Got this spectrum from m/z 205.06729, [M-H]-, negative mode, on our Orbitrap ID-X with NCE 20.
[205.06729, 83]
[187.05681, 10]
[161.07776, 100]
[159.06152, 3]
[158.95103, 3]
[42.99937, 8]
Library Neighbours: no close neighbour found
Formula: C10H11BO4
Precursor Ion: C10H10BO4-
Fragments: 187.05681 C10H8BO3-; 161.07776 C9H10BO2-; 42.99937 BO2-
Neutral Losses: H2O (water) to 187.05681; CO2 (carbon dioxide) to 161.07776
Smiles: O=C(O)CCc1cccc2c1B(O)OC2
